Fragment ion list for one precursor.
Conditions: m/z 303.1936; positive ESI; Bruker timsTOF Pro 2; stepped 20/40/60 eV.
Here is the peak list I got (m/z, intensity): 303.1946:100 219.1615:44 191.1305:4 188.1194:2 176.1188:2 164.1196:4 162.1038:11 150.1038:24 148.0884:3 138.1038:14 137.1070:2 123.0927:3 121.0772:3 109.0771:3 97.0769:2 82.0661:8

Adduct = [M+H]+
Precursor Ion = C15H23N6O+
Formula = C15H22N6O
Groups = tertiary amine; aniline nitrogen; piperazine; pyrimidine
Smiles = Cc1noc(C2CN(c3nc(C)nc(C)c3C)CCN2C)n1
